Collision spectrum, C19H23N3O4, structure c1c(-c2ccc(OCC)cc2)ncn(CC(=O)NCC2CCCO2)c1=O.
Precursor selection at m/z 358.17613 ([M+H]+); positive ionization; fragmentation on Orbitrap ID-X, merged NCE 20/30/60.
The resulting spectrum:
INTENSE (over 30%) | 55.01765 [C3H3O+]; 257.09186 [C14H13N2O3+]; 358.17545 [C19H24N3O4+]
MODERATE (5 to 30%) | 135.08025; 217.09727 [C12H13N2O2+]; 229.09725 [C13H13N2O2+]
FAINT (up to 5%) | 189.06583 [C10H9N2O2+]; 247.10756
